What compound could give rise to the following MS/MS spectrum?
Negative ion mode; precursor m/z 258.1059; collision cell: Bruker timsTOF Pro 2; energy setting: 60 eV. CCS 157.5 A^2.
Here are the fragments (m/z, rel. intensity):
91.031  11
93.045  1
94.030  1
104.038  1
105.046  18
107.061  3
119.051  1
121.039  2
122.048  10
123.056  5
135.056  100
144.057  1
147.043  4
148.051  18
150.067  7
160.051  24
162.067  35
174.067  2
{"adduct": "[M-H]-", "neutral_mass": "259.1132", "precursor_ion": "C11H14F2N3O2-", "fragments": "162.067 C8H8N3O-, 150.067 C7H8N3O-, 148.051 C7H6N3O-, 135.056 C7H7N2O-, 123.056 C6H7N2O-, 122.048 C6H6N2O-, 105.046 C6H5N2-, 91.031 C5H3N2-", "formula": "C11H15F2N3O2", "rdbe": "5", "groups": "phenol, alcohol, tertiary amine, pyrimidine", "smiles": "Cc1nc(O)c2c(n1)CN(CC(C)(O)C(F)F)C2"}
